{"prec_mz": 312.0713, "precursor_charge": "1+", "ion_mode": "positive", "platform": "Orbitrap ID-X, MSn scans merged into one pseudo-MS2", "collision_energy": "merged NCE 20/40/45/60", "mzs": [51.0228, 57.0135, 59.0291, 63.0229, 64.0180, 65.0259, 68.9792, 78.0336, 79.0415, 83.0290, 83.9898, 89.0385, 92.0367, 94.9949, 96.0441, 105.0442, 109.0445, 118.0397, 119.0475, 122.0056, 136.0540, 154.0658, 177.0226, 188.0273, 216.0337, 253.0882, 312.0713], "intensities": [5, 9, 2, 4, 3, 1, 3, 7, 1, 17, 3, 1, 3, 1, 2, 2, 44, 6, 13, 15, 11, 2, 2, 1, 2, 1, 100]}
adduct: [M+H]+
formula: C15H10FN5S
precursor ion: C15H11FN5S+
rdbe: 13
name: 3-(2-fluorobenzyl)-6-(3-pyridinyl)[1,2,4]triazolo[3,4-b][1,3,4]thiadiazole
smiles: Fc1ccccc1Cc1nnc2sc(-c3cccnc3)nn12
